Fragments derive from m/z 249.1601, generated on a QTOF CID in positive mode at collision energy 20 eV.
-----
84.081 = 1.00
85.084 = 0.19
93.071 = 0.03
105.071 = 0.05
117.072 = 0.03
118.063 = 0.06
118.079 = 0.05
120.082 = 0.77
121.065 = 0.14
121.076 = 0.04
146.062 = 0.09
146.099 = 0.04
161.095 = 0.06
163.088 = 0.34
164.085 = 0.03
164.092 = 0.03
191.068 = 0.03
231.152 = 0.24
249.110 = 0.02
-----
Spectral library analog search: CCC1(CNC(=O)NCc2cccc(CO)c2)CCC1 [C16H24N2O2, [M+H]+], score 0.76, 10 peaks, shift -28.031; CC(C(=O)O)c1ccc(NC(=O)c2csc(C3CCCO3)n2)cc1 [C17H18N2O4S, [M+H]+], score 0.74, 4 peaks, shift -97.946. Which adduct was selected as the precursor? [M+H]+. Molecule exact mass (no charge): 248.1525. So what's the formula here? C14H20N2O2. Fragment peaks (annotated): 231.152 C14H19N2O+; 163.088 C9H11N2O+; 121.065 C8H9O+; 120.082 C8H10N+; 84.081 C5H10N+. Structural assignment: CC1CC(NC(=O)NCc2cccc(CO)c2)C1.
